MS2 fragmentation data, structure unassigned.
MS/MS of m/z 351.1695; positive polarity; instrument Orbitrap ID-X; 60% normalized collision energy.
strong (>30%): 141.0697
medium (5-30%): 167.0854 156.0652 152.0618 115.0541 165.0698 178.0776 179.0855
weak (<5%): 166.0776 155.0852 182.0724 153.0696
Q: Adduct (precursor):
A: [M+H]+
Q: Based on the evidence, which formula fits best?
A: C21H22N2O3
Q: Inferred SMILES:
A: CC(C)c1cc(C(=O)N2CC(OCc3cccc4ccccc34)C2)no1
